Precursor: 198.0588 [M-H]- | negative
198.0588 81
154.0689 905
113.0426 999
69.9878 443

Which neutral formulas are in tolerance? C4H14ClN5S (+1.2 ppm), C6H11F2NO4 (+2.3 ppm), C9H13NO2S (-3.1 ppm), C7H7F2N5 (-4.4 ppm). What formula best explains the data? C9H13NO2S. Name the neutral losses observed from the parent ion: CO2 (carbon dioxide) to 154.0689. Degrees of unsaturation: 4. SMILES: Cc1nc(CC(C)C)c(C(=O)O)s1. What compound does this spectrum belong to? 2-methyl-4-(2-methylpropyl)-1,3-thiazole-5-carboxylic acid. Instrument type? Orbitrap ID-X. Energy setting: NCE 15/20/60 merged.
